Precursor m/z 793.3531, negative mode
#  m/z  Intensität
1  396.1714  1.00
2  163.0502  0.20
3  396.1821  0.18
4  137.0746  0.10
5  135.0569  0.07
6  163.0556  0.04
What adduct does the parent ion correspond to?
[2M-H]-
Which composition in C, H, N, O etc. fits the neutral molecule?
C25H23N3O2
Which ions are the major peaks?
396.1714 C25H22N3O2-; 163.0502 C8H7N2O2-; 135.0569 C7H7N2O-
Putative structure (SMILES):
Cc1nc(C)c(CC(=O)NC(c2ccccc2)c2cccc3ccccc23)c(=O)[nH]1
Instrument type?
Bruker timsTOF Pro 2
CE:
20/40/60 eV combined
CCS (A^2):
277.1
